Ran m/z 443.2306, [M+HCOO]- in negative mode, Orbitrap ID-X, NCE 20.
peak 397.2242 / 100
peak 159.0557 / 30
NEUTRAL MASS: 398.2318
FORMULA: C22H30N4O3
RDBE: 10
SMILES: CC1(O)CCN(C2CCN(C(=O)CCNC(=O)c3cc4ccccc4[nH]3)CC2)C1
